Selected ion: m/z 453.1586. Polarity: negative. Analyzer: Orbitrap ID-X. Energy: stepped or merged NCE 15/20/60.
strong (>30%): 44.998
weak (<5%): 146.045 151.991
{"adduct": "[M+HCOO]-", "formula": "C24H25ClN2O2", "groups": "alcohol; secondary amine; nitrile; benzene ring; aryl chloride", "smiles": "CC(C)(Cc1ccc2ccccc2c1)NCC(O)COc1cccc(Cl)c1C#N"}
